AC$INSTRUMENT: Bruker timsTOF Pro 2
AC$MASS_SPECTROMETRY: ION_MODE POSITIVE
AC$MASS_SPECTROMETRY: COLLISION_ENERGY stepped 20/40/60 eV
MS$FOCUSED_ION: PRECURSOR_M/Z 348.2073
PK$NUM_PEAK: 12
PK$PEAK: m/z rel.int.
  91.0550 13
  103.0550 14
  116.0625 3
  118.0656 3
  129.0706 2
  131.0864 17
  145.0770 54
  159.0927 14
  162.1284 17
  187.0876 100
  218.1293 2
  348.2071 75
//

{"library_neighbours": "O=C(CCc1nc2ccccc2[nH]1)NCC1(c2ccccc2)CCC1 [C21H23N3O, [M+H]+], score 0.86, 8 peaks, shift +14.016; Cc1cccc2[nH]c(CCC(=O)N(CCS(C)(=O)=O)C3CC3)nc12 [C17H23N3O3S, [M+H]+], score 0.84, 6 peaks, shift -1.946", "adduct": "[M+H]+", "candidate_formulas": "C22H25N3O (+0.8 ppm), C12H23F2N9O (+1.9 ppm), C11H25N9O4 (-8.4 ppm), C13H28F3N3O4 (-9.1 ppm); 28 CHNOPSFCl formulas within 10 ppm", "formula": "C22H25N3O", "smiles": "Cc1cccc2[nH]c(CCC(=O)N(C)CC3(c4ccccc4)CC3)nc12"}
